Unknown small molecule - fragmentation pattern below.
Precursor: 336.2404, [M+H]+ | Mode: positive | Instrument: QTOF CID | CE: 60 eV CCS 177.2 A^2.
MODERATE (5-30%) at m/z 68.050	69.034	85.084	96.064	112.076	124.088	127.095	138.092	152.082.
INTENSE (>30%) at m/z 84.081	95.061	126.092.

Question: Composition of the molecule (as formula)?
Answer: C17H29N5O2
Question: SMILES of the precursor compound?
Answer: CC(C)CNC(=O)N1CCCC(C(=O)N(C)CCn2cccn2)C1
